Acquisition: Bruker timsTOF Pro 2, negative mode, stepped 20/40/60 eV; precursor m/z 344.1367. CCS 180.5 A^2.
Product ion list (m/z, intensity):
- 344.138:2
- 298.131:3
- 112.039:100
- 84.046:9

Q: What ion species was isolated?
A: [M+HCOO]-
Q: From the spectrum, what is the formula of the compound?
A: C15H17N5O2
Q: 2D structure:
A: CNC(=O)C1CC(=O)N(C2CN(c3ccncc3C#N)C2)C1
